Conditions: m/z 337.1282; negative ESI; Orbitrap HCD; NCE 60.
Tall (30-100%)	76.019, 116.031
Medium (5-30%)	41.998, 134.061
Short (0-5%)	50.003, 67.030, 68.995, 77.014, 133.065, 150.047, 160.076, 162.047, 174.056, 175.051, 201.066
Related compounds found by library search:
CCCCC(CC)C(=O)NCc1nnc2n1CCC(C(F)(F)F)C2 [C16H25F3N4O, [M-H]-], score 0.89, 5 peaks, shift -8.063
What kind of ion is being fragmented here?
[M-H]-
What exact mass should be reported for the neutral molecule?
338.1354
Formula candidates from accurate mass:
C16H17F3N4O (+0.1 ppm), C19H16F2N4 (+3.5 ppm), C9H14F4N10 (+4.7 ppm), C13H23F5O2S (+4.7 ppm); 30 CHNOPSFCl formulas within 5 ppm
Best-fit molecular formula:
C16H17F3N4O
Structure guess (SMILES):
Cc1cccc(C(=O)NCc2nnc3n2CCC(C(F)(F)F)C3)c1
Proposed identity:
3-methyl-N-{[7-(trifluoromethyl)-5H,6H,7H,8H-[1,2,4]triazolo[4,3-a]pyridin-3-yl]methyl}benzamide
